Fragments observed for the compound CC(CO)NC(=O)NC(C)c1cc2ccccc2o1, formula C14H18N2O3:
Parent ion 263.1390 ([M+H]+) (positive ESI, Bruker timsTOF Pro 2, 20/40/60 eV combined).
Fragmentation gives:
145.065;100
115.055;47
117.070;40
91.054;32
76.076;14
127.055;7
162.091;3
